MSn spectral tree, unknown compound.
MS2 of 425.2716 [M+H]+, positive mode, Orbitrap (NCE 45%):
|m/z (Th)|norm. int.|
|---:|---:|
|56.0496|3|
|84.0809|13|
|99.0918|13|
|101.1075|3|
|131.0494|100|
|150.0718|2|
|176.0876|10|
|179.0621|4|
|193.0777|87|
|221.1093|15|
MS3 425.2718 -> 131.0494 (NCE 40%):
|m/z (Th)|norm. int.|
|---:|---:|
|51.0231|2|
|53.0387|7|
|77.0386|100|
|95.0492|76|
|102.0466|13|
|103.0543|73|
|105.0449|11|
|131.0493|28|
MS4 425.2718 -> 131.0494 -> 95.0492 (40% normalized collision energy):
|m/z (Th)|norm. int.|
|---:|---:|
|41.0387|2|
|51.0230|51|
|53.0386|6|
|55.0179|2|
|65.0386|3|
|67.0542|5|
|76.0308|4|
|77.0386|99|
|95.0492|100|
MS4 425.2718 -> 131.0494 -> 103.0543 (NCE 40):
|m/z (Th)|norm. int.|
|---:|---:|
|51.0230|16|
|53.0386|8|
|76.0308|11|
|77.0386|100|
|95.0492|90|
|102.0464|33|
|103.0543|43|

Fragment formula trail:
C25H34FN4O+ -(C16H27FN4)-> C9H7O+ -(C3)-> C6H7O+
C25H34FN4O+ -(C16H27FN4)-> C9H7O+ -(CO)-> C8H7+
Molecular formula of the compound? C25H33FN4O
SMILES: CC1CN(Cc2ccc(CC(=O)N3CCC(Nc4cccc(F)c4)CC3)cc2)CCN1
What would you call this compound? Camicinal
